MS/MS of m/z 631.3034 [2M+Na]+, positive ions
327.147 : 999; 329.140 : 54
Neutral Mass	304.1569
Formula	C12H24N4O3S
Rdbe	3
Instrument	Bruker timsTOF Pro 2
Collision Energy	40 eV
Ccs	235.7
